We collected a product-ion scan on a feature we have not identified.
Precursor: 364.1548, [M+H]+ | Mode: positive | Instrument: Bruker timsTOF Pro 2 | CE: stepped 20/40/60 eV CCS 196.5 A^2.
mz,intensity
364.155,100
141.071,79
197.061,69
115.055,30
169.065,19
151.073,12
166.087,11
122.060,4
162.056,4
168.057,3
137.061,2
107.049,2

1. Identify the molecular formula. C22H21NO4
2. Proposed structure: COc1cc(C)c(NC(=O)c2cccc(Oc3ccccc3)c2)cc1OC
